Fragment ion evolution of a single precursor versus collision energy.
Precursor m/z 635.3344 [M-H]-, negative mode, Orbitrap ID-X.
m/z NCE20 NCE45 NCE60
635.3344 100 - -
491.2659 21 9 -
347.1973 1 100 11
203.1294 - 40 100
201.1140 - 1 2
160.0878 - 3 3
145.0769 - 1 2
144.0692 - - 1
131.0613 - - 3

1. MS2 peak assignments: 491.2659 C29H31N8-; 347.1973 C20H23N6-
2. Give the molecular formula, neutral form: C38H40N10
3. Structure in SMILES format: Cc1ccc2nc(CN(CCN(Cc3nc4ccc(C)cc4[nH]3)Cc3nc4ccc(C)cc4[nH]3)Cc3nc4ccc(C)cc4[nH]3)[nH]c2c1
